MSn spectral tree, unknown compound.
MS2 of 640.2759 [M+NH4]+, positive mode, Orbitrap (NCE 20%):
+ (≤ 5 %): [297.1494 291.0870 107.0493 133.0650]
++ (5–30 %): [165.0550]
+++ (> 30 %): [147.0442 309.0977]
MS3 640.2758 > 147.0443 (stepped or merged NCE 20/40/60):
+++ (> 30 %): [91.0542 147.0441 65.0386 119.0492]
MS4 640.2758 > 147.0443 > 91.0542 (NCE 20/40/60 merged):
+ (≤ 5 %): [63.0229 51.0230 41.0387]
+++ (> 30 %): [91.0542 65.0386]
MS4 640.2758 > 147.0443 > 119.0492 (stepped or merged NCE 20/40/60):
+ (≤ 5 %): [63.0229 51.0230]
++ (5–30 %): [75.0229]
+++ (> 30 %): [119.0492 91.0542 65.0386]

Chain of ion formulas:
C34H42NO11+ -(C25H35NO9)-> C9H7O2+ -(C2O2)-> C7H7+
C34H42NO11+ -(C25H35NO9)-> C9H7O2+ -(CO)-> C8H7O+
- Which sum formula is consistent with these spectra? C34H38O11
- Based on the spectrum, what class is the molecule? Diarylheptanoids / Linear diarylheptanoids
- Give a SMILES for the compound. O=C(CCc1ccc(O)cc1)CC(CCc1ccc(O)cc1)OC1OC(COC(=O)C=Cc2ccc(O)cc2)C(O)C(O)C1O
